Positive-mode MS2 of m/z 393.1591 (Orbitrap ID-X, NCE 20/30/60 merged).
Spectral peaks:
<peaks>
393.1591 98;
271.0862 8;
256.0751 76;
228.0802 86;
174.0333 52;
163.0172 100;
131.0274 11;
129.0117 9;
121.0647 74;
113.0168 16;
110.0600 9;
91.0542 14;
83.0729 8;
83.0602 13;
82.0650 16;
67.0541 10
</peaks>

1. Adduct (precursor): [M+H]+
2. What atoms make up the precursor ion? C18H25N4O4S+
3. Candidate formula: C18H24N4O4S
4. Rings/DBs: 9
5. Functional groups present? amide; methoxy; sulfonamide; benzene ring; piperidine; imidazole
6. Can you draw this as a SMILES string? COc1cccc(CNC(=O)C2CCN(S(=O)(=O)c3cn(C)cn3)CC2)c1
7. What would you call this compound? N-[(3-METHOXYPHENYL)METHYL]-1-[(1-METHYL-1H-IMIDAZOL-4-YL)SULFONYL]PIPERIDINE-4-CARBOXAMIDE
